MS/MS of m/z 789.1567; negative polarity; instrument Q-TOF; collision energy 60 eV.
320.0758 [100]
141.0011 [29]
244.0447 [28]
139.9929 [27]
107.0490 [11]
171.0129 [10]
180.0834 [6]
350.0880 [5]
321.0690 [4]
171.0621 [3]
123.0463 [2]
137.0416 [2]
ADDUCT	[2M-H]-
NEUTRAL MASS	395.0839
FORMULA	C18H18FNO6S
FRAGMENTS	320.0758 C16H15FNO3S-, 244.0447 C10H11FNO3S-, 180.0834 C10H11FNO-, 141.0011 C6H5O2S-, 107.0490 C7H7O-
SMILES	COc1ccc(S(=O)(=O)N2CCOCC2c2cccc(F)c2)cc1C(=O)O
